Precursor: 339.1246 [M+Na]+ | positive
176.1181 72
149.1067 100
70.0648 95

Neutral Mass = 316.1358
Formula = C16H20N4OS
Rdbe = 9
Smiles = CN1CCC(N(C)Cc2csc(Nc3ccccc3)n2)C1=O
Instrument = Orbitrap ID-X
Collision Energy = NCE 60%
